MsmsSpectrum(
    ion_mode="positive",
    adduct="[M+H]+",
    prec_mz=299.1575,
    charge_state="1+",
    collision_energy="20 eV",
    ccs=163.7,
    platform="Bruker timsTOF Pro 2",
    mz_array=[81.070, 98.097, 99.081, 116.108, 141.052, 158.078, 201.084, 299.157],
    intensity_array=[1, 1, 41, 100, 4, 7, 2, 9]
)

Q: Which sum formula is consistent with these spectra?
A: C15H20F2N2O2
Q: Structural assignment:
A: CC(NC(=O)NCCc1ccc(F)cc1F)C1CCCO1
